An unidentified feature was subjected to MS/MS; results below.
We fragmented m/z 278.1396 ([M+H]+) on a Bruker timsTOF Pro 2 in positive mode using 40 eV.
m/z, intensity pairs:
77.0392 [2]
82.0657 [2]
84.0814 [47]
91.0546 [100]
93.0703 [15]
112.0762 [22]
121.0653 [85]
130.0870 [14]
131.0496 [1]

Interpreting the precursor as [M+H]+ gives M = 278.1396 - 1.0073, i.e. 277.1323 Da.
Of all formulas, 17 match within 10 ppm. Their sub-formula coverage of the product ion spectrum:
C8H19N7O2S +0.8 ppm, 100%
C15H19NO4 +3.3 ppm, 100%
C13H16FN5O -5.6 ppm, 100%
C9H20N5O3P +7.0 ppm, 100%
Rather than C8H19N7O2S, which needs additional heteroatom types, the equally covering C15H19NO4 is selected (+3.3 ppm, RDBE 7).
Key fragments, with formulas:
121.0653 C8H9O+, loss of C7H11NO3
112.0762 C6H10NO+, loss of C9H10O3
93.0703 C7H9+, loss of C8H11NO4
91.0546 C7H7+, loss of C8H13NO4; benzyl/tropylium
84.0814 C5H10N+, loss of C10H10O4
What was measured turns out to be COc1ccccc1CC(=O)N1CCC(C)(C(=O)O)C1, i.e. C15H19NO4.
